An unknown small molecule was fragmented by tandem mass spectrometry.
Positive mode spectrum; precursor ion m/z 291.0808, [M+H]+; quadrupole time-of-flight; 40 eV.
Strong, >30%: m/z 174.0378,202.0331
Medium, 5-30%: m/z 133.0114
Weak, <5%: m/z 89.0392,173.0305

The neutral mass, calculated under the [M+H]+ assumption, is 291.0808 - 1.0073 = 290.0735 Da.
Accurate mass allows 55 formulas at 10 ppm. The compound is C14H14N2O3S (+3.5 ppm, 9 rings plus double bonds).
Peak-by-peak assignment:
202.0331 C11H8NOS+, loss of C3H7NO2
174.0378 C10H8NS+, loss of C4H7NO3
Suggested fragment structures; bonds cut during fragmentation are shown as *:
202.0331 *C(=O)c1cccc(-c2csc(C)n2)c1
174.0378 *c1cccc(-c2csc(C)n2)c1
These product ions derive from Cc1nc(-c2cccc(C(=O)NCCC(=O)O)c2)cs1, molecular formula C14H14N2O3S.
